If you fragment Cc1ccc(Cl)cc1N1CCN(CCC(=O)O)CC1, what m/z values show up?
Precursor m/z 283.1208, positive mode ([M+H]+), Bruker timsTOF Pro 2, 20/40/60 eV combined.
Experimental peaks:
117.058 / 8 C8H7N+, 118.065 / 6 C8H8N+, 125.016 / 4 C7H6Cl+, 130.066 / 3 C9H8N+, 132.082 / 5 C9H10N+, 133.089 / 4 C9H11N+, 144.082 / 8 C10H10N+, 145.089 / 7 C10H11N+, 152.027 / 5 C8H7ClN+, 164.027 / 3 C9H7ClN+
168.058 / 10 C9H11ClN+, 180.058 / 16 C10H11ClN+, 208.077 / 12, 223.101 / 42 C12H16ClN2+, 283.121 / 100 C14H20ClN2O2+
Collision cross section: 168.0
